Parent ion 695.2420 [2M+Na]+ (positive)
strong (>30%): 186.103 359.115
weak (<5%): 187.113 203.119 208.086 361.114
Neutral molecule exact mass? 336.1256
Chemical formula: C15H20N4O3S
2D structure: N#Cc1cccnc1N1CCCC(S(=O)(=O)N2CCOCC2)C1
Instrument: Bruker timsTOF Pro 2
Energy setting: 60 eV
CCS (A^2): 254.1
